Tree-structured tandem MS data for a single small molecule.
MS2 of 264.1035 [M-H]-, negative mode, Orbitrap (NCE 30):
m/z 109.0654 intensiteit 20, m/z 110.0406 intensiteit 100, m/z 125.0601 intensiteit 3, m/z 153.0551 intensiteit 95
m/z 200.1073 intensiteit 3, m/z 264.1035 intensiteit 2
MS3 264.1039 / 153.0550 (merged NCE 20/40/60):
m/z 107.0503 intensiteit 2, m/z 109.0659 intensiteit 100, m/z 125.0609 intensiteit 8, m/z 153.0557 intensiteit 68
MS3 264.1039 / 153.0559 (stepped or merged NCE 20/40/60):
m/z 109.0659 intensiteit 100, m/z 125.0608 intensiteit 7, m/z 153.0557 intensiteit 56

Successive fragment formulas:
C14H15FNO3-, minus C6H6FN gives C8H9O3-
C14H15FNO3-, minus C6H6FN gives C8H9O3-
Formula: C14H16FNO3
Smiles: O=C(O)C1CCCCC1C(=O)Nc1ccccc1F
Name: 2-[(2-fluorophenyl)carbamoyl]cyclohexane-1-carboxylic acid
